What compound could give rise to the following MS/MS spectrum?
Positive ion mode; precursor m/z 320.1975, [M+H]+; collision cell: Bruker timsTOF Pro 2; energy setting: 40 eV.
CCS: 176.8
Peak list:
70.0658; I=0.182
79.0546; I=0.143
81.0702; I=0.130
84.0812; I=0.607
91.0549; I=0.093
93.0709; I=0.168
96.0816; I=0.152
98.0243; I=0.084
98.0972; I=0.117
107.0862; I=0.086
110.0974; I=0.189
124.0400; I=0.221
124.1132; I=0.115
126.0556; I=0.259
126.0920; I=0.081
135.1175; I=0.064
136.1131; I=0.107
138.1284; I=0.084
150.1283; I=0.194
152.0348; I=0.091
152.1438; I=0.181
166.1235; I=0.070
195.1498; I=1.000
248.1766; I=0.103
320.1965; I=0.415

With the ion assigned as [M+H]+, the free molecule has mass 320.1975 - 1.0073 = 319.1902.
There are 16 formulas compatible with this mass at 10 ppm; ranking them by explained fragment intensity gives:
C17H25N3O3 +2.0 ppm, 100%
C11H26N7O2P +5.2 ppm, 100%
C10H22FN9O2 +6.8 ppm, 100%
C12H26ClN7O +4.7 ppm, 96%
Candidate C17H25N3O3 preferred (+2.0 ppm, RDBE 7); candidates such as C11H26N7O2P achieve the same coverage only with more heteroatom kinds.
Here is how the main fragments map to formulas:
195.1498 C11H19N2O+, loss of C6H7NO2
150.1283 C10H16N+, loss of C7H10N2O3
126.0556 C6H8NO2+, loss of C11H18N2O
124.0400 C6H6NO2+, loss of C11H20N2O
84.0812 C5H10N+, loss of C12H16N2O3; tetrahydropyridinium (piperidine type)
Give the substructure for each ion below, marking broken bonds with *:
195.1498 *C(=O)N1CCCC(C2CCCCN2)C1
150.1283 *CCCC(C*)C1CCCCN1
126.0556 *c1noc2c1COCC2
124.0400 *c1noc2c1COCC2
The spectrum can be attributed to 1'-{4H,6H,7H-pyrano[3,4-d][1,2]oxazole-3-carbonyl}-2,3'-bipiperidine, C17H25N3O3, O=C(c1noc2c1COCC2)N1CCCC(C2CCCCN2)C1.
